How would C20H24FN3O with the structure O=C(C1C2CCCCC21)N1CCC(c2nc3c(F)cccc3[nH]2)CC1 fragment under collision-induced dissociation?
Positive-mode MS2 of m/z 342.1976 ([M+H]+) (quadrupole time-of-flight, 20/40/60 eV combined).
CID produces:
Product m/z	Rel. Int.	assignment
79.055	6
81.034	3	C5H5O+
93.071	2
95.086	17	C7H11+
123.081	22	C8H11O+
137.052	3	C7H6FN2+
203.099	10	C12H12FN2+
218.110	5	C12H13FN3+
220.126	79	C12H15FN3+
342.199	100	C20H25FN3O+
Collision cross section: 181.8
